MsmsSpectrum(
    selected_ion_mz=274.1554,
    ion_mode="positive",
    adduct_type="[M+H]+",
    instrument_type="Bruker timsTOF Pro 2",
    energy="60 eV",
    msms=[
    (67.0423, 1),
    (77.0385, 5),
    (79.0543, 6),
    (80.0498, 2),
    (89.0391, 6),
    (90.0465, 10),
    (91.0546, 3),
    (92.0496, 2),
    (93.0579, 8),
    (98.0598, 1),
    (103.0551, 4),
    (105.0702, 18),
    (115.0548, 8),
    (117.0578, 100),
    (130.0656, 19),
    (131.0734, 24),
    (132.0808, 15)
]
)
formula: C15H19N3O2
smiles: CN1CC(C(=O)NCc2ccc3c(c2)CNC3)CC1=O
